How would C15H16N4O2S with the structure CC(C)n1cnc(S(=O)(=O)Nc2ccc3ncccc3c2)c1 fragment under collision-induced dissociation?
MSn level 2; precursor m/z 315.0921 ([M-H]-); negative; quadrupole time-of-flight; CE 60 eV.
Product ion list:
63.964 65
65.016 72
82.018 44
93.045 41
108.070 160
109.040 274
109.078 383
109.081 63
124.062 31
141.045 999
142.054 104
166.041 135
166.047 140
180.056 67
207.067 709
CCS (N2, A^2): 176.6
